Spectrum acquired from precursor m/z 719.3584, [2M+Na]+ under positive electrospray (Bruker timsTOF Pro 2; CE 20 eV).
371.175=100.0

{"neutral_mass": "348.1849", "formula": "C19H25FN2O3", "rdbe": "8"}
